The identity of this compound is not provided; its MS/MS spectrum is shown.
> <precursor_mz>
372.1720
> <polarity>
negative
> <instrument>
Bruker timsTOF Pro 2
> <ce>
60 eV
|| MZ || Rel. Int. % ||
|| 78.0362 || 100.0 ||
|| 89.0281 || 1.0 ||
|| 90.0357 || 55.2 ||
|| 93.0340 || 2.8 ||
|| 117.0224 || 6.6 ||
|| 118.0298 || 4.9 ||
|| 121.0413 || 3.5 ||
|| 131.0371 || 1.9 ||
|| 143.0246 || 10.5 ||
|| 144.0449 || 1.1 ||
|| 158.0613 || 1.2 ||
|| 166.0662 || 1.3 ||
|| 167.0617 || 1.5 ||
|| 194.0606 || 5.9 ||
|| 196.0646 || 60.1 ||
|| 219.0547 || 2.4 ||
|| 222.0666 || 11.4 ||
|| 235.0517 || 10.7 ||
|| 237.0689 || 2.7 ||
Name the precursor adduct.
[M-H]-
Top-ranked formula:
C23H23N3O2
Inferred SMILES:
CCCCN(C(=O)c1cccc(NC(=O)c2ccncc2)c1)c1ccccc1
